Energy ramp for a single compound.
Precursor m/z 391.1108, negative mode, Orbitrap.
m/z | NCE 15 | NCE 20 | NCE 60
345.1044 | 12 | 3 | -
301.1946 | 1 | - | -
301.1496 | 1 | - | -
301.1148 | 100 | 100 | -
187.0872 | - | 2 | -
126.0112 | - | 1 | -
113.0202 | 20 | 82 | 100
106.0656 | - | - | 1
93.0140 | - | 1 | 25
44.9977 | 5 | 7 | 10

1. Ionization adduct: [M+HCOO]-
2. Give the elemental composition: C18H16F2N2O3
3. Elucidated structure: Cc1ccc(N2CC(CNC(=O)c3c(F)cccc3F)OC2=O)cc1
